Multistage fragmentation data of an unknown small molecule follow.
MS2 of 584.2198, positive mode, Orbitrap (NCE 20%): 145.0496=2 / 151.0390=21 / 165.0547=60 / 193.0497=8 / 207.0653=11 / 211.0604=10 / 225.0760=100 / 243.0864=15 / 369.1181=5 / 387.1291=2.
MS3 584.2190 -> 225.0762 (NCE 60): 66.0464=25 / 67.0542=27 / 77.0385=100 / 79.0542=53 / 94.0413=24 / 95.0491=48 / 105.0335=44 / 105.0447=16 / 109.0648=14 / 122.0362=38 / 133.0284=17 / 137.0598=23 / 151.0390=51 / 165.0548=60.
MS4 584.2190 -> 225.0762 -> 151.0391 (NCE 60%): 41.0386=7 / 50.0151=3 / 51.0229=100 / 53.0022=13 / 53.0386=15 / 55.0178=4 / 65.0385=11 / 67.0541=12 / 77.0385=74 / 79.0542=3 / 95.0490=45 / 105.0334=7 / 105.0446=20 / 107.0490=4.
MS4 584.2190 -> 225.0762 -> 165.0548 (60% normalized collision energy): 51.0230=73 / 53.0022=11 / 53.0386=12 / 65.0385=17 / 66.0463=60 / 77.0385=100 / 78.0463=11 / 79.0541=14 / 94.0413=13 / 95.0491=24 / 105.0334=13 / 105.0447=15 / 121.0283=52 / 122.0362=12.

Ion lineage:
C23H38NO16+ -(C12H25NO11)-> C11H13O5+ -(C3H6O2)-> C8H7O3+
C23H38NO16+ -(C12H25NO11)-> C11H13O5+ -(C2H4O2)-> C9H9O3+
1. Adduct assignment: [M+NH4]+
2. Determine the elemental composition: C23H34O16
3. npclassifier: Terpenoids; Monoterpenoids
4. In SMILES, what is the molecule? CC=C1C(OC2OC(CO)C(O)C(O)C2O)OC=C(C(=O)OC)C1CC(=O)OC1OC(CO)C(O)C(O)C1O
5. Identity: Methyl glucooleoside
